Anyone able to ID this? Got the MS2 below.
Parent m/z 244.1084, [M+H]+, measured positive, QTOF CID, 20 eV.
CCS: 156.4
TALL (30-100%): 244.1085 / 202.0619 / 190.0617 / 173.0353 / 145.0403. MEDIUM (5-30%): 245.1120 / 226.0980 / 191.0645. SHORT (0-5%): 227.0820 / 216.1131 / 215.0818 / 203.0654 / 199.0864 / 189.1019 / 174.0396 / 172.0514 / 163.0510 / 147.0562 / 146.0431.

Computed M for [M+H]+: 244.1084 - 1.0073 = 243.1011
Tolerance 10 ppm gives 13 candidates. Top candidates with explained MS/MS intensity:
C5H15ClFN7O +0.2 ppm, 92%
C13H13N3O2 +1.4 ppm, 93%
C8H16F3N3S -2.4 ppm, 61%
C8H14ClN7 +4.9 ppm, 84%
C11H18NO3P -5.4 ppm, 68%
Result: C13H13N3O2 (+1.4 ppm, RDBE 9). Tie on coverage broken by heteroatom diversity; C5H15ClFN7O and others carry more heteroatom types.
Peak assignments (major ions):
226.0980 C13H12N3O+, loss of water (H2O)
202.0619 C10H8N3O2+, loss of C3H6
190.0617 C9H8N3O2+, loss of C4H6
173.0353 C9H5N2O2+, loss of C4H9N
145.0403 C8H5N2O+, loss of C5H9NO
Fragment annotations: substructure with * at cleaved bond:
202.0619 *CNC(=O)c1nc2ccccc2c(=O)[nH]1
190.0617 *NC(=O)c1nc2ccccc2c(=O)[nH]1
173.0353 *C(=O)c1nc2ccccc2c(=O)[nH]1
145.0403 *c1nc2ccccc2c(=O)[nH]1
What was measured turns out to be O=C(NCC1CC1)c1nc2ccccc2c(=O)[nH]1, i.e. C13H13N3O2.
